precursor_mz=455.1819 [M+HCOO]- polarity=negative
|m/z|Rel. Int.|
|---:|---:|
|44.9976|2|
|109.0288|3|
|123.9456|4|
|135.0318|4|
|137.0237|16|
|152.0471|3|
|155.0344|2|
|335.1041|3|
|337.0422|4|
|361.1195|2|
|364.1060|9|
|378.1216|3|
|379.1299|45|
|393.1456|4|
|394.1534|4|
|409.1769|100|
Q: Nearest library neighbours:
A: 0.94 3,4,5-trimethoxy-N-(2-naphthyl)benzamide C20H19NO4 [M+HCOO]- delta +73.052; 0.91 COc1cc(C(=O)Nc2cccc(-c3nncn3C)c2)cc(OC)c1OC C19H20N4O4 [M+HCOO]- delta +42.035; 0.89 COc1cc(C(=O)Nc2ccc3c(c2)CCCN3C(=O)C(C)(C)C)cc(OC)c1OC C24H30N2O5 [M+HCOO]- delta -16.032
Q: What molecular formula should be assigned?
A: C23H26N2O5
Q: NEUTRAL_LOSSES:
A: CH2O2 (formic acid from the adduct) to 409.1769
Q: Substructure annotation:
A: amide; methoxy; benzene ring
Q: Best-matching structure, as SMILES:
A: COc1cc(C(=O)Nc2ccc3c(c2)N(C(=O)C2CC2)CCC3)cc(OC)c1OC
Q: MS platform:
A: Orbitrap ID-X
Q: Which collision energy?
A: NCE 20/30/60 merged
